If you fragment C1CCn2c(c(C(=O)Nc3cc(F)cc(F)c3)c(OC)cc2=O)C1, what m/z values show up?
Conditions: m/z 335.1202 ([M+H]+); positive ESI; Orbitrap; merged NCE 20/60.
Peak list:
335.1199[100%] (C17H17F2N2O3+)
178.0861[22%] (C10H12NO2+)
178.0498[19%] (C9H8NO3+)
206.0811[16%] (C11H12NO3+)
163.0626[5%] (C9H9NO2+)
148.0754[4%] (C9H10NO+)
122.0961[3%] (C8H12N+)
